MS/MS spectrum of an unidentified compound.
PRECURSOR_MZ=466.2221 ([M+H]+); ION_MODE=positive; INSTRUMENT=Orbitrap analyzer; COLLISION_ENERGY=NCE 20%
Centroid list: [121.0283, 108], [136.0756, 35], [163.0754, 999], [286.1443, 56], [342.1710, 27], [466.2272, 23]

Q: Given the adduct [M+H]+, what is the neutral mass? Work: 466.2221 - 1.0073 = 465.2148 Da.
Candidate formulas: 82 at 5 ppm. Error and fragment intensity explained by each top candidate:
C25H33F2NO3S -0.2 ppm, 100%
C27H31NO6 -0.7 ppm, 100%
C18H33FN5O6P -0.9 ppm, 100%
C19H33ClFN5O5 -1.3 ppm, 100%
C20H31N7O4S -2.1 ppm, 100%
Parsimony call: C27H31NO6 (-0.7 ppm, RDBE 13) beats C20H31N7O4S, which covers the fragments equally but needs more heteroatom kinds.
Assign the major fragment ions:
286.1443 C17H20NO3+, loss of C10H12O3
163.0754 C10H11O2+, loss of C17H21NO4
136.0756 C8H10NO+, loss of C19H22O5
121.0283 C7H5O2+, loss of C20H27NO4
Solution: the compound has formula C27H31NO6 and SMILES COc1ccc(OCC(O)CN(C(=O)c2ccc(OC(C)C)cc2)c2ccc(OC)cc2)cc1.
Stereoisomers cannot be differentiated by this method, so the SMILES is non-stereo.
